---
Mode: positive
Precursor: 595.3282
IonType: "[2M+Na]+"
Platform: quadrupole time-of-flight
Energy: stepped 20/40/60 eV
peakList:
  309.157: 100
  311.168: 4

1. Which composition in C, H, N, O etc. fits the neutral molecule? C17H22N2O2
2. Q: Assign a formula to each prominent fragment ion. 309.157 C17H22N2NaO2+
